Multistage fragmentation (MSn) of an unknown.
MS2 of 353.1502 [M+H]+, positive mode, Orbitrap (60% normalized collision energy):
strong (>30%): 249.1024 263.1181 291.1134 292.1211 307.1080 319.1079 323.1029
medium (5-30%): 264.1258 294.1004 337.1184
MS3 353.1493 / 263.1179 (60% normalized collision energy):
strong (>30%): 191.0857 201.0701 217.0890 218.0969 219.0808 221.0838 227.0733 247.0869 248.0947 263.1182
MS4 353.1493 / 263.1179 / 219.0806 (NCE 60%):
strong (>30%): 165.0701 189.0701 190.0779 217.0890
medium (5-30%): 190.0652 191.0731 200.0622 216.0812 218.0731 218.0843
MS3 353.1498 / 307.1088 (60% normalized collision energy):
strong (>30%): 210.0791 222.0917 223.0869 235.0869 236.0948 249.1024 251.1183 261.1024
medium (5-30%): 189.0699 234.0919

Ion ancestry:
C20H21N2O4+, minus C3H6O3 gives C17H15N2O+, minus CH4N2 gives C16H11O+
C20H21N2O4+, minus C2H6O gives C18H15N2O3+
1. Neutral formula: C20H20N2O4
2. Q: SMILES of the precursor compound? COc1cc(-c2cc(-c3cccc(O)c3)cnc2N)cc(OC)c1OC
